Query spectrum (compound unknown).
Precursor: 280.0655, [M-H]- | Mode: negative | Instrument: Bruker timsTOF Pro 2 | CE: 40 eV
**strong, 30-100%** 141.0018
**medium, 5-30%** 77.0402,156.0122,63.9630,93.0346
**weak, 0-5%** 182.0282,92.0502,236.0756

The [M-H]- assignment implies a neutral mass of 280.0655 + 1.0073 = 281.0728 Da.
The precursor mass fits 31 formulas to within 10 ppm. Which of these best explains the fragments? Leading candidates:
C10H16FNO5S -1.9 ppm, 100%
C13H15NO4S +2.1 ppm, 100%
C8H16ClN5O2S +5.2 ppm, 100%
C7H16N5O3PS +5.8 ppm, 100%
Tied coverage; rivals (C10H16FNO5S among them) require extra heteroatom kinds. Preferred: C13H15NO4S, +2.1 ppm, RDBE 7.
Working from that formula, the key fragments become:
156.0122 C6H6NO2S-, loss of C7H8O2
141.0018 C6H5O2S-, loss of C7H9NO2
93.0346 C6H5O-, loss of C7H9NO3S
77.0402 C6H5-, loss of C7H9NO4S
63.9630 O2S-, loss of C13H14NO2
Substructure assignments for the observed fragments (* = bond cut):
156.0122 *N(*)S(=O)(=O)c1ccccc1
141.0018 *S(=O)(=O)c1ccccc1
77.0402 *c1ccccc1
Conclusion: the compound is O=C(O)C1C2CCC(C2)N1S(=O)(=O)c1ccccc1, formula C13H15NO4S.
